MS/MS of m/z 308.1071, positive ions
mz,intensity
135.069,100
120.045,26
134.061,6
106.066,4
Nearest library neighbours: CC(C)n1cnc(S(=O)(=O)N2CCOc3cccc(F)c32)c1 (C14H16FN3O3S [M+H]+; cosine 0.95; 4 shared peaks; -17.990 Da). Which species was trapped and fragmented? [M+H]+. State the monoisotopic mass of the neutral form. 307.0991. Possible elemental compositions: C8H16F3N3O6 (+2.3 ppm), C14H17N3O3S (+2.5 ppm), C8H20Cl2FN5O2 (+6.6 ppm), C11H21N3O3S2 (-8.5 ppm); 45 CHNOPSFCl formulas within 10 ppm. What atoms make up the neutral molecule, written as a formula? C14H17N3O3S. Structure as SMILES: CC(C)n1cnc(S(=O)(=O)N2CCOc3ccccc32)c1. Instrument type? Bruker timsTOF Pro 2. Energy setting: 40 eV. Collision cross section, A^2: 165.5.
